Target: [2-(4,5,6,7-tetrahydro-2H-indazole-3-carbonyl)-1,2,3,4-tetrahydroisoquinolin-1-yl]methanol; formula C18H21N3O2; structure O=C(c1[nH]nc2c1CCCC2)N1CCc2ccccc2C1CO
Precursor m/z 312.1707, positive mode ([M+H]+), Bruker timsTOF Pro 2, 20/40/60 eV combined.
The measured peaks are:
Tall (30-100%): 149.0721, 146.0975
Medium (5-30%): 294.1613, 312.1716, 129.0707
Short (0-5%): 117.0708, 128.0629, 164.1081, 91.0555, 121.0405, 77.0400
